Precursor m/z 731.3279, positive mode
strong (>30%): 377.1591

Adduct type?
[2M+Na]+
Molecular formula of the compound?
C19H22N4O3
Annotate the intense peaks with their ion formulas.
377.1591 C19H22N4NaO3+
Which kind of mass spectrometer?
Bruker timsTOF Pro 2
Energy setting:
stepped 20/40/60 eV
Collision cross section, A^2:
259.1
